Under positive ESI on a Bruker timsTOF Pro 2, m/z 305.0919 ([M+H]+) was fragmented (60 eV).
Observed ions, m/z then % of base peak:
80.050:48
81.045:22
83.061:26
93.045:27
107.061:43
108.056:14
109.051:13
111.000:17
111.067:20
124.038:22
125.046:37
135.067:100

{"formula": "C13H13ClN6O", "smiles": "CCNc1n[nH]c(N)c1-c1nc(-c2ccc(Cl)cc2)no1", "name": "4-[3-(4-chlorophenyl)-1,2,4-oxadiazol-5-yl]-N3-ethyl-1H-pyrazole-3,5-diamine"}
